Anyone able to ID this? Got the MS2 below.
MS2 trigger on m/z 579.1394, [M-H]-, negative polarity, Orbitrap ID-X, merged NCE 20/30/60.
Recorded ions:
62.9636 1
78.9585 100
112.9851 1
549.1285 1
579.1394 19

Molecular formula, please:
C23H26FN6O9P
Q: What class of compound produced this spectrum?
Benzenoids > Benzene and substituted derivatives > Aniline and substituted anilines
Resolved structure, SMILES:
c1(OC)cc(Nc2ncc(F)c(Nc3ccc4c(n3)N(COP(=O)(O)O)C(=O)C(C)(C)O4)n2)cc(OC)c1OC
Compound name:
Fostamatinib
